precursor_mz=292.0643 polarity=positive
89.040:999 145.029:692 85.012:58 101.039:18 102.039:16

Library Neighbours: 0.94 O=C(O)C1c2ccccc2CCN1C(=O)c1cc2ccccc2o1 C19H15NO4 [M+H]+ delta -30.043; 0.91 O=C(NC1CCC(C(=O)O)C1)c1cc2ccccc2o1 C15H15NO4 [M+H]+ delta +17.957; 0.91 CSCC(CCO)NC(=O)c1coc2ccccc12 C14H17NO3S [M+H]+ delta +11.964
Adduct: [M+H]+
Formula: C14H13NO4S
Precursor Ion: C14H14NO4S+
Fragments: 145.029 C9H5O2+; 89.040 C7H5+; 85.012 C4H5S+
Smiles: O=C(NC1(C(=O)O)CCSC1)c1cc2ccccc2o1
Name: 3-(1-benzofuran-2-amido)thiolane-3-carboxylic acid
Instrument: Bruker timsTOF Pro 2
Collision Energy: 60 eV
Ccs: 162.8
